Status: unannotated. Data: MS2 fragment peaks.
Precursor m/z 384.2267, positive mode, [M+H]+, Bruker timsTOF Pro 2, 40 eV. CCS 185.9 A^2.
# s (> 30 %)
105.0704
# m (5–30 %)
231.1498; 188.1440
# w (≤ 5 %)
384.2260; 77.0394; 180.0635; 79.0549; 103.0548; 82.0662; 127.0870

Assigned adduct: [M+H]+. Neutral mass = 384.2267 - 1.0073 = 383.2194 Da.
Elemental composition C20H28F3N3O (+2.5 ppm, RDBE 7), picked from 47 formulas within 10 ppm.
Breaking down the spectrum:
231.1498 C14H19N2O+, loss of C6H10F3N
105.0704 C8H9+, loss of C12H20F3N3O
Annotation: FC(F)(F)C1CCCN(C(=O)NC2CCN(Cc3ccccc3C)CC2)C1, C20H28F3N3O
